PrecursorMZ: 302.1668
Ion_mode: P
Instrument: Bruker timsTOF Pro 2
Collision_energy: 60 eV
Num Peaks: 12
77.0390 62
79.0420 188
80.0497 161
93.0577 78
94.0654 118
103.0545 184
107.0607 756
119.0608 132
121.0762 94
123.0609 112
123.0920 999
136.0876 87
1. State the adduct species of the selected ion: [M+H]+
2. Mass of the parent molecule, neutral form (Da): 301.1590
3. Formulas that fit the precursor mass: C19H24ClN (-0.7 ppm), C17H20FN3O (+1.6 ppm), C11H22F3N3O3 (-6.0 ppm), C12H23N5O2S (+7.6 ppm), C10H25FN3O4P (+9.5 ppm); 21 CHNOPSFCl formulas within 10 ppm
4. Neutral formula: C17H20FN3O
5. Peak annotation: 123.0920 C7H11N2+, 123.0609 C8H8F+, 119.0608 C7H7N2+, 107.0607 C6H7N2+, 103.0545 C8H7+, 94.0654 C6H8N+, 80.0497 C5H6N+, 79.0420 C5H5N+
6. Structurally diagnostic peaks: 77.0390 = phenyl
7. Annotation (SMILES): CN(C)c1ccncc1CNC1CCOc2ccc(F)cc21
8. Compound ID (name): 3-{[(6-fluoro-3,4-dihydro-2H-1-benzopyran-4-yl)amino]methyl}-N,N-dimethylpyridin-4-amine
